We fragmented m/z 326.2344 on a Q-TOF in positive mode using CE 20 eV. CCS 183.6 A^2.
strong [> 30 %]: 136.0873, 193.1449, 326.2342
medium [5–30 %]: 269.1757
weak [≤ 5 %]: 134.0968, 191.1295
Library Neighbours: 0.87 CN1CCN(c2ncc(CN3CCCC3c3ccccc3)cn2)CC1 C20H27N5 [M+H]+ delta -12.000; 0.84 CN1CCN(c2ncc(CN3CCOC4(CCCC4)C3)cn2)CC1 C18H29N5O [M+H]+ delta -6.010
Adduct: [M+H]+
Formula: C19H27N5
Fragments: 269.1757 C16H21N4+, 193.1449 C10H17N4+, 136.0873 C7H10N3+
Smiles: CCN(Cc1cnc(N2CCN(C)CC2)nc1)c1ccccc1C
